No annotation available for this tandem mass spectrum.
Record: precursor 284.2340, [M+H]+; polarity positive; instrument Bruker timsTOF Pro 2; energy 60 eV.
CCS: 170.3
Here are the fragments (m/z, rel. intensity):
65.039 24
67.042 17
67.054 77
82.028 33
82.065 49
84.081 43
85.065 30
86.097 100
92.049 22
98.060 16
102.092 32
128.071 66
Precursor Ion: C15H30N3O2+
Formula: C15H29N3O2
Smiles: N1(C(C)(C)CNC(=O)N2CCC(CO)C2)CCCCC1
